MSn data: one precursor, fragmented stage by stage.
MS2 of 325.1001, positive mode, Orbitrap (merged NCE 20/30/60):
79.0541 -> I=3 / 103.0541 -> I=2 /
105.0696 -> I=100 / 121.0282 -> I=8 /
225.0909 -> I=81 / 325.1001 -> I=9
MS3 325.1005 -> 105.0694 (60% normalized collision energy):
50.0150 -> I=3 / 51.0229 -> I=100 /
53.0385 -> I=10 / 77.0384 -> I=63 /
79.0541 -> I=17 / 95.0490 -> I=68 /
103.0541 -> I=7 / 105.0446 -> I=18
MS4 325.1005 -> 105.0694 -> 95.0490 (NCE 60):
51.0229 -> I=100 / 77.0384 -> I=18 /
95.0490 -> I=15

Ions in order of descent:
C18H17N2O2S+ -(C10H8N2O2S)-> C8H9+
Adduct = [M+H]+
Formula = C18H16N2O2S
Smiles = c1ccccc1CCOc1ccc(C(=O)Nc2nccs2)cc1
